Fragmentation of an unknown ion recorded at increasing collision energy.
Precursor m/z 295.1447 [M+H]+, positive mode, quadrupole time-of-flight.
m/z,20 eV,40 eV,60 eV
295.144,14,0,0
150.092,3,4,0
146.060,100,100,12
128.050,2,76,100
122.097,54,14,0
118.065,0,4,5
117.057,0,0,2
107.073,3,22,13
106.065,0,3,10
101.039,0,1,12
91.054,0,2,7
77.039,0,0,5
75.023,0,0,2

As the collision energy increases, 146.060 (C9H8NO+) gives way to 128.050 (C9H6N+) as the dominant ion.
Which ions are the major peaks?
146.060 C9H8NO+; 128.050 C9H6N+; 122.097 C8H12N+; 107.073 C7H9N+; 106.065 C7H8N+; 101.039 C8H5+
Neutral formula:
C18H18N2O2
Proposed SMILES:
Cc1ccc(N(C)C(=O)C2CC(=O)Nc3ccccc32)cc1
